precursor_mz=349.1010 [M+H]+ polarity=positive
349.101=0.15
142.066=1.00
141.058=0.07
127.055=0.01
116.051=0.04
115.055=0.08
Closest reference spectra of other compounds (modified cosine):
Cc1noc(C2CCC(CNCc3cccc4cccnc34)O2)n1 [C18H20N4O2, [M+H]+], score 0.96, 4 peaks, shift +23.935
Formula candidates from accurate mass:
C20H16N2O2S (+1.4 ppm), C17H17FN2O3S (-1.9 ppm), C11H25ClN2O4S2 (-2.0 ppm), C12H26ClO5PS (+2.9 ppm), C12H12F4N6O2 (-5.9 ppm); 111 CHNOPSFCl formulas within 10 ppm
Deduce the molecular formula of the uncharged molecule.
C20H16N2O2S
Deduced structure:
O=S(=O)(NCc1cccc2cccnc12)c1ccc2ccccc2c1
Molecule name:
N-[(quinolin-8-yl)methyl]naphthalene-2-sulfonamide
Instrument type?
Bruker timsTOF Pro 2
Collision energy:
20/40/60 eV combined
Collision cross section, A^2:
181.8
